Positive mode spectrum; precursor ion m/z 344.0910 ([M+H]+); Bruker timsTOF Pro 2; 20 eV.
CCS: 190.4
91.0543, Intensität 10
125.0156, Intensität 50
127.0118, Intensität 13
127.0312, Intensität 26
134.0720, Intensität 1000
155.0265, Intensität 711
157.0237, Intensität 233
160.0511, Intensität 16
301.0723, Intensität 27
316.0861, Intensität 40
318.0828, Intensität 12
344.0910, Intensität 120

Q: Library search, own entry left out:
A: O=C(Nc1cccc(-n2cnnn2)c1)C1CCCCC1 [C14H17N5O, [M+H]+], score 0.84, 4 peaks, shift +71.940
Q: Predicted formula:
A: C16H14ClN5O2
Q: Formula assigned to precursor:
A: C16H15ClN5O2+
Q: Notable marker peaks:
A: 125.0156 = chlorobenzyl
Q: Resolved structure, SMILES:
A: COc1ccc(Cl)cc1CC(=O)Nc1cccc(-n2cnnn2)c1
